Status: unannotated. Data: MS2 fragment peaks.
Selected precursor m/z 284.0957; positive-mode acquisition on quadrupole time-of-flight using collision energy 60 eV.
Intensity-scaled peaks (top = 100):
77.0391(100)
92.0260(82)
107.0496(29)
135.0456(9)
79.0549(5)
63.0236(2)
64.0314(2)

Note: [M+H]+ assumed; M = 284.0957 - 1.0073 = 283.0884 Da.
Mass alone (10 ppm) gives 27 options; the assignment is C13H17NO4S, error +2.1 ppm, RDBE 6.
Major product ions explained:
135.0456 C8H7O2+, loss of C5H11NO2S; methylenedioxybenzyl or methoxybenzoyl
107.0496 C7H7O+, loss of C6H11NO3S
92.0260 C6H4O+, loss of C7H14NO3S
79.0549 C6H7+, loss of C7H11NO4S
77.0391 C6H5+, loss of C7H13NO4S; phenyl
Each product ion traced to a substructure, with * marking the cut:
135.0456 *C(=O)c1cccc(OC)c1
107.0496 *c1cccc(OC)c1
92.0260 *Oc1cccc(*)c1
79.0549 *c1cccc(*)c1
All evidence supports C13H17NO4S with the connectivity COc1cccc(C(=O)NC2CCS(=O)(=O)C2C)c1.
